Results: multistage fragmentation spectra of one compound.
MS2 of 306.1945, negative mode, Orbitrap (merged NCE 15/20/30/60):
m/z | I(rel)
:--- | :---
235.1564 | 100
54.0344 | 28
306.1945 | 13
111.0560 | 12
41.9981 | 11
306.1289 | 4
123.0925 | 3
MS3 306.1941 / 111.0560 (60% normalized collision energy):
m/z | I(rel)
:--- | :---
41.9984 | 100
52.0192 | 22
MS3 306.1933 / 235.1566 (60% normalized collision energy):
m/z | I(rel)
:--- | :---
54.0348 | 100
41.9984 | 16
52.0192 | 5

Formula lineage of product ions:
C15H24N5O2-, minus C10H17N3O gives C5H7N2O-
C15H24N5O2-, minus C3H5NO gives C12H19N4O-
Question: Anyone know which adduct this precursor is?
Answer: [M-H]-
Question: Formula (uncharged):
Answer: C15H25N5O2
Question: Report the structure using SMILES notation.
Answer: CCNC(=O)N1CCC(NC(=O)c2cc(C(C)C)nn2C)C1
